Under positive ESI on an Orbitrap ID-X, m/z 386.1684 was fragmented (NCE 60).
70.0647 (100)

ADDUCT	[M+H]+
NEUTRAL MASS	385.1613
FORMULA	C18H22F3N3O3
PRECURSOR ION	C18H23F3N3O3+
DIAGNOSTIC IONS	70.0647 = pyrrolinium (proline/pyrrolidine immonium)
GROUPS	amide, urea, benzene ring, pyrrolidine, trifluoromethyl
SMILES	O=C(NC1CC1)C1CCCN1C(=O)NCCc1ccc(OC(F)(F)F)cc1
